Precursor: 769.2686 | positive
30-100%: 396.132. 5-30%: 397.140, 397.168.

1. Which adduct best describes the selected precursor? [2M+Na]+
2. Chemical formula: C20H18F3N3O
3. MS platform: Bruker timsTOF Pro 2
4. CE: 40 eV
5. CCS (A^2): 239.9
